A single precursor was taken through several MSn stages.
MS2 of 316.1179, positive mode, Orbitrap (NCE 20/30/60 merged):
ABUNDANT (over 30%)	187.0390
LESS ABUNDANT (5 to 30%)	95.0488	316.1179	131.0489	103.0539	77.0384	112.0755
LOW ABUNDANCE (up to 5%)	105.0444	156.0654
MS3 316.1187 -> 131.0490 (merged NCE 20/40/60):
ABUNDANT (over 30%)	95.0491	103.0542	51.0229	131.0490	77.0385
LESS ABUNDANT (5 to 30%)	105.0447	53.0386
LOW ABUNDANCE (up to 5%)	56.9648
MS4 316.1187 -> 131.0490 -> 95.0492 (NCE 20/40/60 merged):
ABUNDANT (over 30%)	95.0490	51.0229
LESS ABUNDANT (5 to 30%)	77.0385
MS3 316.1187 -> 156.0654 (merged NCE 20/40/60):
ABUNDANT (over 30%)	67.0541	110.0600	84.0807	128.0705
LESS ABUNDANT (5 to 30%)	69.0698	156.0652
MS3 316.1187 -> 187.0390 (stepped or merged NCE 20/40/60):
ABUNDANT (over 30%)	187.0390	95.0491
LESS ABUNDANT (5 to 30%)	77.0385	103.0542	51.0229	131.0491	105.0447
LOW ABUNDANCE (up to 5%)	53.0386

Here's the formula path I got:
C17H18NO5+ -(C8H11NO4)-> C9H7O+ -(C3)-> C6H7O+
C17H18NO5+ -(C10H8O2)-> C7H10NO3+
C17H18NO5+ -(C6H11NO2)-> C11H7O3+
{"adduct": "[M+H]+", "formula": "C17H17NO5", "smiles": "O=C(O)C1CCN(C(=O)c2ccc(Oc3ccccc3)o2)CC1"}
